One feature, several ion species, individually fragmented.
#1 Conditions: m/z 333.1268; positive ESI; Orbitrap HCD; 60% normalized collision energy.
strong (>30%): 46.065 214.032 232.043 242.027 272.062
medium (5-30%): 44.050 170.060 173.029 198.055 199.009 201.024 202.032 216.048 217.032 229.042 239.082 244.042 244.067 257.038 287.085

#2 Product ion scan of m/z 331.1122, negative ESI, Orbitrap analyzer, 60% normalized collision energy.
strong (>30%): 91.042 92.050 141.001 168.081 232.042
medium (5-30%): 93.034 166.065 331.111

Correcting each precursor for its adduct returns 332.1195 from 333.1268 as [M+H]+; 332.1195 from 331.1122 as [M-H]-.
Anyone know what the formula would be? C17H20N2O3S. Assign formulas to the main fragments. from the [M+H]+ precursor, 272.062 C14H12N2O2S+; 242.027 C13H8NO2S+; 232.043 C12H10NO2S+; 214.032 C12H8NOS+; 46.065 C2H8N+. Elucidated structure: CCOC(=O)c1c(-c2ccc(OC)cc2)csc1N=CN(C)C.
